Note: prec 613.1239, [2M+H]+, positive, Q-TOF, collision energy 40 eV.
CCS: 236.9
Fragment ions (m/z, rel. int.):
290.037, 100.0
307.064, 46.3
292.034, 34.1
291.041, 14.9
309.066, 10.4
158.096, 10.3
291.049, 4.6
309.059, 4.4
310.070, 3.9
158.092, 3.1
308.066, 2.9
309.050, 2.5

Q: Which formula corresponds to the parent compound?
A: C15H12ClFN2O2
Q: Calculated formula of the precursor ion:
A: C30H25Cl2F2N4O4+
Q: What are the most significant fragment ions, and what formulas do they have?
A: 307.064 C15H13ClFN2O2+
Q: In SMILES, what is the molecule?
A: NC(=O)c1cccc(NC(=O)Cc2c(F)cccc2Cl)c1
